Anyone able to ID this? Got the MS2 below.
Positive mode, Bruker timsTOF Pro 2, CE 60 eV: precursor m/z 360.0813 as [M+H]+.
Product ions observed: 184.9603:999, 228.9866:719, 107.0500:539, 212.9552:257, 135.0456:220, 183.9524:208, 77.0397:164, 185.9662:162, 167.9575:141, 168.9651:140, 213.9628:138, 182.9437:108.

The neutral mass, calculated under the [M+H]+ assumption, is 360.0813 - 1.0073 = 359.0740 Da.
Allowing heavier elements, C15H22BrNO4 fits at +2.2 ppm (RDBE 5).
Fragments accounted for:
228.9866 C9H10BrO2+, loss of C6H13NO2
212.9552 C8H6BrO2+, loss of C7H17NO2
184.9603 C7H6BrO+, loss of C8H17NO3
183.9524 C7H5BrO+, loss of C8H18NO3
135.0456 C8H7O2+, loss of C7H16BrNO2
107.0500 C7H7O+, loss of C8H16BrNO3; hydroxybenzyl
77.0397 C6H5+, loss of C9H18BrNO4; phenyl
Fragment-to-structure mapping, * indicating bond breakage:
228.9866 *Cc1cc(OC)c(OC)cc1Br
212.9552 *c1cc(OC)c(OC)cc1Br
135.0456 *c1cc(OC)c(OC)cc1*
Structure: COc1cc(Br)c(CNCC2(O)CCOCC2)cc1OC (C15H22BrNO4).
